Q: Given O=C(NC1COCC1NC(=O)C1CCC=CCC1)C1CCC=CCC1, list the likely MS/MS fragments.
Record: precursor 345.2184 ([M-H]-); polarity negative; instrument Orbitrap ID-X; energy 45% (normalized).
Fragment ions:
below 5%: m/z 84.0086, 193.1344, 205.1346
5-30%: m/z 41.9981, 157.0768, 164.1079, 214.0987
above 30% of base peak: m/z 127.0510, 223.1453
